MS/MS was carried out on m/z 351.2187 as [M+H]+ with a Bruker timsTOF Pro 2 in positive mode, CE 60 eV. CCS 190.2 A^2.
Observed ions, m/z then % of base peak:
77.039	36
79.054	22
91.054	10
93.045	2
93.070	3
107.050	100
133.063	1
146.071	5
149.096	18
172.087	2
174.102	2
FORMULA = C21H26N4O
NAME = 1-[(3-propoxyphenyl)methyl]-3-{[1,2,4]triazolo[4,3-a]pyridin-3-yl}piperidine
SMILES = c1ccc(OCCC)cc1CN1CCCC(c2nnc3ccccn23)C1
